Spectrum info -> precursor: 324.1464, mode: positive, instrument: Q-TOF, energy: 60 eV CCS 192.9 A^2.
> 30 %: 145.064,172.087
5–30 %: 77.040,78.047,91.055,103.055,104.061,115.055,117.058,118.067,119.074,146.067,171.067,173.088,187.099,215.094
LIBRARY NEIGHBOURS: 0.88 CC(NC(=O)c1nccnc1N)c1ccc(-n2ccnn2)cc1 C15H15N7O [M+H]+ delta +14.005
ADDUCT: [M+H]+
NEUTRAL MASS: 323.1382
FORMULA: C17H17N5O2
DIAGNOSTIC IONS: 91.055 = benzyl/tropylium, 77.040 = phenyl
GROUPS: amide, benzene ring
SMILES: CC(NC(=O)c1cc(C2CC2)on1)c1ccc(-n2ccnn2)cc1
